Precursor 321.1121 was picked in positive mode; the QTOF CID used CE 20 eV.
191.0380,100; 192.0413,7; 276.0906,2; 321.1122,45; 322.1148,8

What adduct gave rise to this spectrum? [M+H]+. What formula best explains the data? C15H17ClN4O2. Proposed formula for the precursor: C15H18ClN4O2+. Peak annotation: 191.0380 C10H8ClN2+. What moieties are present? amide; tertiary amine; benzene ring; morpholine; pyrazole; aryl chloride. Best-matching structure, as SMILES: NC(=O)C1CN(Cc2ccn(-c3ccc(Cl)cc3)n2)CCO1. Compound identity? 4-{[1-(4-chlorophenyl)-1H-pyrazol-3-yl]methyl}morpholine-2-carboxamide.
